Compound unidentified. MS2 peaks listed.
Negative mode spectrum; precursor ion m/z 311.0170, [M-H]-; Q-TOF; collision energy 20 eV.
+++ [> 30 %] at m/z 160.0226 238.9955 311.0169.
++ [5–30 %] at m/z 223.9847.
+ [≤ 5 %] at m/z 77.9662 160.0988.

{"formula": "C12H12N2O4S2", "smiles": "CC(NS(=O)(=O)c1csc(-c2ccccc2)n1)C(=O)O"}
